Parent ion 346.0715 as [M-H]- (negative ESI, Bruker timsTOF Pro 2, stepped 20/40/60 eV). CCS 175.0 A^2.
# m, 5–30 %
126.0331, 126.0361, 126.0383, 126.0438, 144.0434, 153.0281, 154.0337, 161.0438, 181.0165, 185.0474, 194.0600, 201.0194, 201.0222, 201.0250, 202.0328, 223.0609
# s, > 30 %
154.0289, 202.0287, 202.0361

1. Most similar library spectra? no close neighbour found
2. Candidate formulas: C13H16ClF2N5S (+1.4 ppm), C15H16F3NO3S (-4.4 ppm), C9H15F6NO6 (-4.6 ppm), C14H15F2NO7 (-8.3 ppm); 96 CHNOPSFCl formulas within 10 ppm
3. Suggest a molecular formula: C15H16F3NO3S
4. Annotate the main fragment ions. 202.0328 C11H8NOS-; 201.0250 C11H7NOS-; 154.0337 C7H8NOS-; 154.0289 C10H4NO-; 126.0331 C9H4N-
5. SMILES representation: CC(CS(C)=O)NC(=O)C1=Cc2ccccc2OC1C(F)(F)F
6. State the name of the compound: N-(1-methanesulfinylpropan-2-yl)-2-(trifluoromethyl)-2H-chromene-3-carboxamide
